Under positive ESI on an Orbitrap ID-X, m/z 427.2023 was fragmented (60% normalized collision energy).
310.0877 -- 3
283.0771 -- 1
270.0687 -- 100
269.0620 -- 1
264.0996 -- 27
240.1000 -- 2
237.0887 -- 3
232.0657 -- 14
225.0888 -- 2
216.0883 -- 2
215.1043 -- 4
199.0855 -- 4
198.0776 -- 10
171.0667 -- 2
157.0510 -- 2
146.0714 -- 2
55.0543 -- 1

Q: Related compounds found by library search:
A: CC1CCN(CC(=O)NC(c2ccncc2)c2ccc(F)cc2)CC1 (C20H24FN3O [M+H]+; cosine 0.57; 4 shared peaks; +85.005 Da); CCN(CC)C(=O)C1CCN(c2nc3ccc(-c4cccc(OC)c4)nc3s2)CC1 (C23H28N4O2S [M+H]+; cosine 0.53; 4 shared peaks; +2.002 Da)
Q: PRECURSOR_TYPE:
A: [M+H]+
Q: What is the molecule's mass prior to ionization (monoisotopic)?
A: 426.1950
Q: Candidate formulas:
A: C20H26N8OS (0.0 ppm), C12H27F5N8OS (+0.4 ppm), C21H34ClF3OS (-4.9 ppm); 71 CHNOPSFCl formulas within 5 ppm
Q: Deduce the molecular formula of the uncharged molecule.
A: C20H26N8OS
Q: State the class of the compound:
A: Imidazopyrazines
Q: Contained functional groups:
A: alcohol, tertiary amine, imidazole, pyrazole
Q: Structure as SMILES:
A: CCN(Cc1cc(Nc2nc(C)cn3c(-c4cn[nH]c4)cnc23)sn1)C(C)(C)CO
